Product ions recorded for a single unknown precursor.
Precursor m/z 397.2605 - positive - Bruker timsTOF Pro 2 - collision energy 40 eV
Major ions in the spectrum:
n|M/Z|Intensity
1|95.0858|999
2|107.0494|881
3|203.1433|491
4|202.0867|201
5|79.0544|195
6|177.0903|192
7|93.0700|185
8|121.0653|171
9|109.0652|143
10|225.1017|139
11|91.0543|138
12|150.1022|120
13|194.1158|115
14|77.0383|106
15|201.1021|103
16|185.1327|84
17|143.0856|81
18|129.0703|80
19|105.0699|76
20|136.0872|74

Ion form [M+H]+; neutral M computed as 397.2605 - 1.0073 = 396.2532.
Formula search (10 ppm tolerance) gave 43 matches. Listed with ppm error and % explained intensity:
C23H32N4O2 +1.8 ppm, 100%
C18H33ClN8 +3.9 ppm, 94%
C16H29FN10O +5.7 ppm, 97%
Fragment-based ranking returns C23H32N4O2; error = +1.8 ppm, RDBE = 10.
Key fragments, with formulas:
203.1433 C14H19O+, loss of C9H14N4O
202.0867 C12H12NO2+, loss of C11H21N3
107.0494 C7H7O+, loss of C16H26N4O
95.0858 C7H11+, loss of C16H22N4O2
79.0544 C6H7+, loss of C17H26N4O2
The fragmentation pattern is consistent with c1ccc(OCC2CCCCC2)cc1CNC1CCC(=O)NC1c1cnn(C)c1, formula C23H32N4O2.
Some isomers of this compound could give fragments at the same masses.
